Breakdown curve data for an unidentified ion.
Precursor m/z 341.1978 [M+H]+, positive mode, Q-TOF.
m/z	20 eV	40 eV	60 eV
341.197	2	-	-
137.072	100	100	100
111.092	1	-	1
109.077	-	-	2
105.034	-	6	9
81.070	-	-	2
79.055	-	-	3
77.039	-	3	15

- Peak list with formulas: 137.072 C7H9N2O+; 77.039 C6H5+
- Which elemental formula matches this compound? C19H24N4O2
- Predicted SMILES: Cc1nn(C)c(C)c1C(=O)NC1CCN(C(=O)c2ccccc2)CC1
- Proposed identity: N-(1-benzoylpiperidin-4-yl)-1,3,5-trimethyl-1H-pyrazole-4-carboxamide
